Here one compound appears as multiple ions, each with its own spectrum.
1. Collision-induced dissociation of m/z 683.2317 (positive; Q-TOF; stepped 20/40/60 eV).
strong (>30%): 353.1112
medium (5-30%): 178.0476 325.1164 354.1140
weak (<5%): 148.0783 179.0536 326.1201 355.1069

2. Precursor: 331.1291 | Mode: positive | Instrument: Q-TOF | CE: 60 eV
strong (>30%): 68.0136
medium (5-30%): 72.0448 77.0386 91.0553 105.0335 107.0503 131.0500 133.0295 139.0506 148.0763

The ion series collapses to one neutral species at 330.1212 from 683.2317 as [2M+Na]+; 330.1218 from 331.1291 as [M+H]+.
formula	C17H18N2O5
fragments	from the [2M+Na]+ precursor, 353.1112 C17H18N2NaO5+; 325.1164 C16H18N2NaO4+
smiles	CC(C)c1cc(C(=O)N2CCOc3ccccc3C2C(=O)O)on1
